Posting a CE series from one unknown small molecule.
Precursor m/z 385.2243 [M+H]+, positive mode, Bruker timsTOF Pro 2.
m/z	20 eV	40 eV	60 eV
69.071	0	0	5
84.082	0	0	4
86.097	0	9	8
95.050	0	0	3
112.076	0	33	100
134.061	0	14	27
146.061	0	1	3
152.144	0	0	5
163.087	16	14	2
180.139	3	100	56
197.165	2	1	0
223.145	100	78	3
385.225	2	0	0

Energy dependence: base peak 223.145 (C12H19N2O2+) at low CE -> 112.076 (C6H10NO+) at high CE.
FRAGMENTS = 223.145 C12H19N2O2+, 180.139 C11H18NO+, 163.087 C9H11N2O+, 134.061 C8H8NO+, 112.076 C6H10NO+
FORMULA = C21H28N4O3
SMILES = O=C(NCCc1noc2ccccc12)NC1CCC(C(=O)N2CCCCC2)C1
NAME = 3-[2-(1,2-benzoxazol-3-yl)ethyl]-1-[(1S,3R)-3-(piperidine-1-carbonyl)cyclopentyl]urea
